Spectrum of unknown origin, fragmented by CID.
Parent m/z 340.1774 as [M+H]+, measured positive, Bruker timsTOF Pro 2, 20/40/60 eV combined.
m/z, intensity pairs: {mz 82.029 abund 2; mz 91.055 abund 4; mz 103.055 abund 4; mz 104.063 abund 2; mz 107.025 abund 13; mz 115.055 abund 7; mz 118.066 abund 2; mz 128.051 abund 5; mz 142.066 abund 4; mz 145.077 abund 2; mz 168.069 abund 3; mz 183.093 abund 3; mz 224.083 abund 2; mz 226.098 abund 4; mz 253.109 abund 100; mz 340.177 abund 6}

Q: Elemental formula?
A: C18H21N5O2
Q: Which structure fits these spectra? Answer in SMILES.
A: Cc1noc2ncnc(NCC(c3ccccc3)N3CCOCC3)c12
